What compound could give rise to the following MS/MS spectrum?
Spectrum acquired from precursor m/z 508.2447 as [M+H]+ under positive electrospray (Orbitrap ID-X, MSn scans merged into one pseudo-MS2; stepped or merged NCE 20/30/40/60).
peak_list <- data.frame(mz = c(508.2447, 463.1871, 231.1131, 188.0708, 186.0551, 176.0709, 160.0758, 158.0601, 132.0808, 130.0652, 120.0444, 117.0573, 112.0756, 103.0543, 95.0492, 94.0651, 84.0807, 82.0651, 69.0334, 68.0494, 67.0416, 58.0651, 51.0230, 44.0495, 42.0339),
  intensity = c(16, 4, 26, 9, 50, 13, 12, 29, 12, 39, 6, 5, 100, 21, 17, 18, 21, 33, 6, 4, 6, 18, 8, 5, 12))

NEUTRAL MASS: 507.2383
PRECURSOR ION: C29H30N7O2+
FRAGMENTS: 186.0551 C11H8NO2+, 130.0652 C9H8N+, 112.0756 C6H10NO+
DIAGNOSTIC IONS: 58.0651 = dimethyliminium
FORMULA: C29H29N7O2
RDBE: 19
CLASS: Anilides
GROUPS: amide, tertiary amine, aniline nitrogen, benzene ring, pyridine, pyrimidine
SMILES: Cc1cc(NC(=O)c2cccc(NC(=O)C=CCN(C)C)c2)ccc1Nc1nccc(-c2cccnc2)n1
NAME: JNK-IN-8
